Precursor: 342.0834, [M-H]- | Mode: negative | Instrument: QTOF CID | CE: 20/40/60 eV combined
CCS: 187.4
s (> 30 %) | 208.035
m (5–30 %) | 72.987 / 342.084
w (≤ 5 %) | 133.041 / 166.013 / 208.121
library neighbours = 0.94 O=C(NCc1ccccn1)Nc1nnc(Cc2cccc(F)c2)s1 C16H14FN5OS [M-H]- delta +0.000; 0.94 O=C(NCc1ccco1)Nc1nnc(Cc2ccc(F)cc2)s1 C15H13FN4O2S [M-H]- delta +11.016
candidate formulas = C16H14FN5OS (+1.1 ppm), C11H20F2N3O3PS (-7.1 ppm), C12H20ClF2N3O2S (-7.6 ppm), C10H13N7O7 (+8.8 ppm); 80 CHNOPSFCl formulas within 10 ppm
formula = C16H14FN5OS
fragments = 208.035 C9H7FN3S-
rdbe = 12
smiles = O=C(NCc1ccccn1)Nc1nnc(Cc2ccc(F)cc2)s1
